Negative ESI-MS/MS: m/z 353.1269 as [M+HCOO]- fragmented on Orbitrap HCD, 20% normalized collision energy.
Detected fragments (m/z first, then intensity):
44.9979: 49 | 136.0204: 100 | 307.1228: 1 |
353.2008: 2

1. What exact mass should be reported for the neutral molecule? 308.1285
2. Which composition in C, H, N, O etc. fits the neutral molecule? C14H17FN4O3
3. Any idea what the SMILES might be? NCC1CN(C(=O)NCc2noc3ccc(F)cc23)CCO1
